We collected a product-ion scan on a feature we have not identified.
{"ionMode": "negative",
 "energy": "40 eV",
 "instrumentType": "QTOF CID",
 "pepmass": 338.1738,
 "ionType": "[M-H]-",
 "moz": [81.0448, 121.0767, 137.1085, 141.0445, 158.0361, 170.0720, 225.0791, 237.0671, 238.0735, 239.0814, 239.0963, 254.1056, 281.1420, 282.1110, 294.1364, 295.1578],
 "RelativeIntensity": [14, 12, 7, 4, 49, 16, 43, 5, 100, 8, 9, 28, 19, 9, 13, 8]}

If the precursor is [M-H]-, then M = 338.1738 + 1.0073 = 339.1811 Da.
For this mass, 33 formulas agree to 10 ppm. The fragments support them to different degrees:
C17H21N7O +0.9 ppm, 62%
C9H22F5N7O +1.4 ppm, 39%
C13H26FN3O6 +1.5 ppm, 41%
C17H29N3S2 +2.3 ppm, 40%
C14H22FN7O2 -2.4 ppm, 53%
C17H21N7O was retained as the molecular formula: +0.9 ppm, RDBE 11, best fragment agreement.
Fragment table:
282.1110 C13H12N7O-, loss of butene (C4H8)
170.0720 C10H8N3-, loss of C7H12N4O
137.1085 C8H13N2-, loss of C9H7N5O
121.0767 C7H9N2-, loss of C10H11N5O
81.0448 C4H5N2-, loss of C13H15N5O
Which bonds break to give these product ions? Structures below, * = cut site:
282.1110 *n1nc(C(=O)Nc2cccc(-c3nnnn3C)c2)cc1C
137.1085 *c1cc(C)n(C(C)(C)C)n1
81.0448 *c1cc(C)n(*)n1
Verdict: 1-tert-butyl-5-methyl-N-[3-(1-methyl-1H-1,2,3,4-tetrazol-5-yl)phenyl]-1H-pyrazole-3-carboxamide, formula C17H21N7O, SMILES Cc1cc(C(=O)Nc2cccc(-c3nnnn3C)c2)nn1C(C)(C)C.
